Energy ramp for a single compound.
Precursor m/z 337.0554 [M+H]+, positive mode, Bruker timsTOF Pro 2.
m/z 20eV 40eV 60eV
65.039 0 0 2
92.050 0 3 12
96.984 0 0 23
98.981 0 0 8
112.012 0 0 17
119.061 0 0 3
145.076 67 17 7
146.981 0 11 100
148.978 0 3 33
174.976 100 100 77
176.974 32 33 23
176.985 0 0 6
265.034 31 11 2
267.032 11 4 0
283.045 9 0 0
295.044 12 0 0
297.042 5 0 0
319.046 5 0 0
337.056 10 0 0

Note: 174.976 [C7H2ClF2O+] is the top peak at low CE, replaced by 146.981 [C6H2ClF2+] once the energy is high.
1. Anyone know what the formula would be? C16H11ClF2N2O2
2. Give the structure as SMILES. O=C1CCN(C(=O)c2ccc(F)c(Cl)c2F)c2ccccc2N1
3. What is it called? 5-(3-chloro-2,4-difluorobenzoyl)-2,3,4,5-tetrahydro-1H-1,5-benzodiazepin-2-one
